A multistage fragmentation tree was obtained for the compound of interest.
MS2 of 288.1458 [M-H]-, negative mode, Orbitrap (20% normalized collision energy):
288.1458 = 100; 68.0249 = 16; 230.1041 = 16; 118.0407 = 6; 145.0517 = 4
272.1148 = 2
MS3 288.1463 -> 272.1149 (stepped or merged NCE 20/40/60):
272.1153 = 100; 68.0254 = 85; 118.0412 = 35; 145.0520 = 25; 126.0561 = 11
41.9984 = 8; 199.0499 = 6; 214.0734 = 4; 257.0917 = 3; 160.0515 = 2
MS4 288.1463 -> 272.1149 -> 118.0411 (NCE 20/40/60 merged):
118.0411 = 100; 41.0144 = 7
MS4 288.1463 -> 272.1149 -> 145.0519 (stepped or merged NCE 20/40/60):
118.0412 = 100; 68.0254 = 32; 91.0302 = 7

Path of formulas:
C14H18N5O2- -(CH4)-> C13H14N5O2- -(C6H9NO2)-> C7H5N4-
{"formula": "C14H19N5O2", "smiles": "n1cc(C(=O)NC(C)(C)C(C)(C)O)ccc1-n1cncn1"}
